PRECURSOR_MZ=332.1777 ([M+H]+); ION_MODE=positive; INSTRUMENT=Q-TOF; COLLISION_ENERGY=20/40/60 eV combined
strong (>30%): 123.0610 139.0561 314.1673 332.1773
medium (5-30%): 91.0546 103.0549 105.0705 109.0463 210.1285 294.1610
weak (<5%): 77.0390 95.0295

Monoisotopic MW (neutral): 331.1696
Precursor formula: C18H23FN3O2+
Which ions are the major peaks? 314.1673 C18H21FN3O+; 210.1285 C12H17FNO+; 139.0561 C8H8FO+; 123.0610 C8H8F+; 109.0463 C7H6F+
Calculated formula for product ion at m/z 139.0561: C8H8FO+
Parent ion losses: H2O (water) to 314.1673
What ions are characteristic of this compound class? 109.0463 = fluorobenzyl; 91.0546 = benzyl/tropylium; 77.0390 = phenyl
Neutral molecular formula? C18H22FN3O2
Compute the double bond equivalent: 9
Annotated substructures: alcohol, tertiary amine, benzene ring, pyrrolidine, aryl fluoride
Structure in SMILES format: c1(CO)ccc(F)c(CN2CC3CCCC3(c3nnc(C)o3)C2)c1
